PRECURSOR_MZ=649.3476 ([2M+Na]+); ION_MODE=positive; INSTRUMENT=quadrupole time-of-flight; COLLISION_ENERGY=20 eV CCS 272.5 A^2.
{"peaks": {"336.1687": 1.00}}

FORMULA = C18H23N3O2
RDBE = 9
